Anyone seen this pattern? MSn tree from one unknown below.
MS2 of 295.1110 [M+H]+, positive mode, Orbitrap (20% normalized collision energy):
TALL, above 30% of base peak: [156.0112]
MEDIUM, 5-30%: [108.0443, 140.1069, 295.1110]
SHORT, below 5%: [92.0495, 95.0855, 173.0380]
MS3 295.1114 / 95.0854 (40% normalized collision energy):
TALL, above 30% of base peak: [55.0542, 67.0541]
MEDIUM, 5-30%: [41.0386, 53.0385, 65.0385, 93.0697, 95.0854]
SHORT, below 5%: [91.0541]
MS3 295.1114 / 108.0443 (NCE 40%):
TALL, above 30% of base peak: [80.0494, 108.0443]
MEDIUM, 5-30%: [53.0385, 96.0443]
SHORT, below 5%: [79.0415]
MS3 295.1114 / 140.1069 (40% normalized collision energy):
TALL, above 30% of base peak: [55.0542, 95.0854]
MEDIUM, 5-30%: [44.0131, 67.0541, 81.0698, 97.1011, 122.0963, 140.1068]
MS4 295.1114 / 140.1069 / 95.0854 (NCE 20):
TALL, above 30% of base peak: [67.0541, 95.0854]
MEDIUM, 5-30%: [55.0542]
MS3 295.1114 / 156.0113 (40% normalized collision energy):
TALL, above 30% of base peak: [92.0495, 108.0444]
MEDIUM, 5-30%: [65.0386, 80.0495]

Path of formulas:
C14H19N2O3S+, minus C7H8N2O3S gives C7H11+
C14H19N2O3S+, minus C8H13NO2S gives C6H6NO+
C14H19N2O3S+, minus C6H5NO2S gives C8H14NO+, minus CH3NO gives C7H11+
C14H19N2O3S+, minus C8H13NO gives C6H6NO2S+
1. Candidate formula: C14H18N2O3S
2. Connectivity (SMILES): C12CCC(C(=O)NS(=O)(=O)Cc3cccnc3)CC1C2
